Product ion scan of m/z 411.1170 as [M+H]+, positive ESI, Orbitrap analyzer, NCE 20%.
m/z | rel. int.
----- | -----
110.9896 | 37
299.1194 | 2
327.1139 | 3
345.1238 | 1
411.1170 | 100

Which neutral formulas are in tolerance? C22H19FN2O3S (-0.8 ppm), C18H23F4O2PS (+1.2 ppm), C20H19ClN6S (+4.1 ppm); 107 CHNOPSFCl formulas within 5 ppm
Formula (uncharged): C22H19FN2O3S
What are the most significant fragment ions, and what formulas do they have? 327.1139 C18H16FN2O3+; 110.9896 C5H3OS+
Structure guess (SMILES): O=C(COc1ccccc1F)Nc1ccc2c(c1)CN(C(=O)c1cccs1)CC2
